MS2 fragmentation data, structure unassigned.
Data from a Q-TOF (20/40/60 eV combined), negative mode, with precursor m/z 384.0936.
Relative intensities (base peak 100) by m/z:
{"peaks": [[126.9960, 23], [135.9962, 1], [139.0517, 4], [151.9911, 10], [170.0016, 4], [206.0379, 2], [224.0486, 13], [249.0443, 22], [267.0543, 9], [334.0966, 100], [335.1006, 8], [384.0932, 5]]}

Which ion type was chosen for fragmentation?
[M-H]-
Which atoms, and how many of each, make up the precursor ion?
C17H17ClF2N3O3-
Annotated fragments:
334.0966 C16H17ClN3O3-; 224.0486 C11H11ClNO2-; 170.0016 C7H5ClNO2-
Neutral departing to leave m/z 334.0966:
CF2
Elemental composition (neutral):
C17H18ClF2N3O3
Deduced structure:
CC(C)C(NC(=O)c1cc(Cl)ccc1OC(F)F)c1nc(C2CC2)no1
